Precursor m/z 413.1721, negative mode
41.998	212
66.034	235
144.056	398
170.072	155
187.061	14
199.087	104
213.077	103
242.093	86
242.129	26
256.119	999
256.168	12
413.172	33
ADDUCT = [M-H]-
CANDIDATE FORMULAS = C14H28ClFN6O5 (0.0 ppm), C16H32Cl2N4O4 (-1.7 ppm), C23H22N6O2 (-2.5 ppm), C21H31ClO6 (-3.7 ppm); 64 CHNOPSFCl formulas within 5 ppm
FORMULA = C23H22N6O2
FRAGMENTS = 256.119 C13H14N5O-, 144.056 C8H6N3-, 66.034 C4H4N-
DIAGNOSTIC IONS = 41.998 = cyanate
GROUPS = amide, benzene ring, pyridine, indole, piperazine, pyrazole
SMILES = O=C(Cc1c[nH]c2ccccc12)N1CCN(C(=O)c2cc(-c3ccncc3)n[nH]2)CC1
NAME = 2-(1H-INDOL-3-YL)-1-{4-[5-(PYRIDIN-4-YL)-1H-PYRAZOLE-3-CARBONYL]PIPERAZIN-1-YL}ETHAN-1-ONE
INSTRUMENT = Orbitrap ID-X
COLLISION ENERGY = NCE 45
